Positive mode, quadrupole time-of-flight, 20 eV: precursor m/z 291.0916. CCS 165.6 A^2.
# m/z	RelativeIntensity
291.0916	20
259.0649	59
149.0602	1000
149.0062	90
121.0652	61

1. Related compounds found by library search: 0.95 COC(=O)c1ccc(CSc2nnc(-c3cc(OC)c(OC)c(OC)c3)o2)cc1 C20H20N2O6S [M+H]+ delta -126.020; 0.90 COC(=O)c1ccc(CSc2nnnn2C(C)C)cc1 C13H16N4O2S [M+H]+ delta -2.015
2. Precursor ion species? [M+H]+
3. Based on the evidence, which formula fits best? C13H14N4O2S
4. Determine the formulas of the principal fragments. 259.0649 C12H11N4OS+, 149.0602 C9H9O2+, 149.0062 C8H5OS+, 121.0652 C8H9O+
5. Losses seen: CH4O (methanol) to 259.0649
6. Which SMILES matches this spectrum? COC(=O)c1ccc(CSc2nnnn2C2CC2)cc1
